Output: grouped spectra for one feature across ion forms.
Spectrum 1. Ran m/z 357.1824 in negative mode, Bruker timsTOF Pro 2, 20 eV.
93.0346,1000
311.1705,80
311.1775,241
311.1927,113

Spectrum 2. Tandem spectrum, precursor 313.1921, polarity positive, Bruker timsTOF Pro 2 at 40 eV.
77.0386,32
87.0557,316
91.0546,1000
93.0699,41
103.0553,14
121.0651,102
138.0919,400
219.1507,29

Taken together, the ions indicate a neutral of 312.1842 from 357.1824 as [M+HCOO]-; 312.1848 from 313.1921 as [M+H]+.
{"formula": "C19H24N2O2", "fragments": "from the [M+HCOO]- precursor, 311.1775 C19H23N2O2-, 93.0346 C6H5O-", "smiles": "CC(CCc1ccccc1)NC(=O)NCCOc1ccccc1"}
